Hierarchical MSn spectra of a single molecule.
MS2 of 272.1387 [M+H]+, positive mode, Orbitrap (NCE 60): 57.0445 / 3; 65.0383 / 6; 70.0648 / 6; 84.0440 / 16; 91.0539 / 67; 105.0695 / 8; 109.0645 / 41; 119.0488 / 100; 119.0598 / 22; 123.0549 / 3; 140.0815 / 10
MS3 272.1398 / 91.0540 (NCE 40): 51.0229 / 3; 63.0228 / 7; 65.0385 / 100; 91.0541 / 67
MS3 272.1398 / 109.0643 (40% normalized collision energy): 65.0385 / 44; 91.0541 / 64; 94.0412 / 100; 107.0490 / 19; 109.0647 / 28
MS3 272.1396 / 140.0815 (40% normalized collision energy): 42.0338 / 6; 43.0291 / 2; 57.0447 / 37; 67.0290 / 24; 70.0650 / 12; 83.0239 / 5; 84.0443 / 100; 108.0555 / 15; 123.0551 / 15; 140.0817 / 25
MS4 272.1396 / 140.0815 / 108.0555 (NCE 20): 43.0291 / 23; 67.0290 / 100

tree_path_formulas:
C15H18N3O2+, minus C8H11N3O2 gives C7H7+
C15H18N3O2+, minus C9H8O gives C6H10N3O+, minus CH4O gives C5H6N3+
{"formula": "C15H17N3O2", "name": "3-[1-(4-methylbenzoyl)pyrrolidin-3-yl]-1H-pyrazol-5-ol", "smiles": "c1(C2CCN(C(=O)c3ccc(C)cc3)C2)cc(O)[nH]n1"}
